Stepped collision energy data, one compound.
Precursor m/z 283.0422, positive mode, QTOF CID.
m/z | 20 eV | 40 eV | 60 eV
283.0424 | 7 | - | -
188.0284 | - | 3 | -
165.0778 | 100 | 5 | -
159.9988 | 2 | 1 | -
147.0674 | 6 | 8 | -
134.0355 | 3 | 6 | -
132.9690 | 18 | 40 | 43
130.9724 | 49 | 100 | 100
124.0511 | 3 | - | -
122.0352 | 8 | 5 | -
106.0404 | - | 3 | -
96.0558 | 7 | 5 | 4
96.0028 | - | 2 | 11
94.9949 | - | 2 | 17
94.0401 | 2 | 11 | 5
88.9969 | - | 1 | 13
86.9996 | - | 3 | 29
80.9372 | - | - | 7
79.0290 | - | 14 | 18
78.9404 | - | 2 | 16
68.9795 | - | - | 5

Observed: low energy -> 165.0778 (C7H9N4O+) base peak; high energy -> 130.9724 (C5H4ClS+) base peak.
Adduct	[M+H]+
Fragments	165.0778 C7H9N4O+; 130.9724 C5H4ClS+; 96.0028 C5H4S+; 94.9949 C5H3S+; 94.0401 C4H4N3+; 79.0290 C4H3N2+
Formula	C11H11ClN4OS
Smiles	CN(Cc1ccc(Cl)s1)C(=O)c1nccnc1N
